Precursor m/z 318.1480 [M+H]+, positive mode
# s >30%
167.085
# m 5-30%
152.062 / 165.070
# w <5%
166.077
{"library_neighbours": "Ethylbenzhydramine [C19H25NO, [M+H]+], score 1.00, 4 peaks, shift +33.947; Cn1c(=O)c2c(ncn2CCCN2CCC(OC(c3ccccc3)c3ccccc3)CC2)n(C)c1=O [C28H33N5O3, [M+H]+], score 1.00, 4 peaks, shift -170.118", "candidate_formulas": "C16H20ClN5 (0.0 ppm), C11H25F2N3OS2 (0.0 ppm), C8H24ClN7O2S (+2.1 ppm), C21H19NO2 (-2.7 ppm), C12H21FN5O2P (-3.0 ppm); 20 CHNOPSFCl formulas within 5 ppm", "formula": "C21H19NO2", "smiles": "c1cc(C(=O)O)ccc1CNCc1ccc(-c2ccccc2)cc1", "instrument": "Orbitrap ID-X", "collision_energy": "60% (normalized)"}
